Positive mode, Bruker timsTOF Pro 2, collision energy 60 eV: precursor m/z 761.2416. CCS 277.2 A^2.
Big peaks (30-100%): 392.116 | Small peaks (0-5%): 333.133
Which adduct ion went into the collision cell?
[2M+Na]+
State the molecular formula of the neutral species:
C18H19N5O2S
